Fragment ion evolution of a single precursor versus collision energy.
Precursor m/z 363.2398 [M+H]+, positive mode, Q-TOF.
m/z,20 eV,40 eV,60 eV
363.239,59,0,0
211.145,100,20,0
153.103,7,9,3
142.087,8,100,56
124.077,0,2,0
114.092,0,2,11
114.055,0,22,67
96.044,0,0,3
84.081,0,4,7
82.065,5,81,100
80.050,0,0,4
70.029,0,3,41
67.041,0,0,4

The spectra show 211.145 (C11H19N2O2+) as the strongest signal at low energy, with 82.065 (C5H8N+) taking its place at high energy.
Which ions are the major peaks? 211.145 C11H19N2O2+, 142.087 C7H12NO2+, 114.092 C6H12NO+, 114.055 C5H8NO2+, 82.065 C5H8N+, 70.029 C3H4NO+. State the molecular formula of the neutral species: C19H30N4O3. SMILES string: CN(C)Cc1cc(OC2CCN(CCC(=O)N3CCOCC3)C2)ccn1.
